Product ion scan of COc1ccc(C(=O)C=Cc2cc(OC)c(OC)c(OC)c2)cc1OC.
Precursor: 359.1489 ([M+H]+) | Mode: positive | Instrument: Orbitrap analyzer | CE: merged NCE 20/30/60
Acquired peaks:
**+++ 30-100%** 221.0809
**++ 5-30%** 135.0440, 147.0441, 151.0753, 162.0676, 163.0390, 165.0547, 175.0392, 178.0627, 190.0626, 191.0341, 191.0702, 193.0861, 206.0577, 359.1484
**+ 0-5%** 79.0540, 148.0518, 161.0597, 176.0470, 177.0549
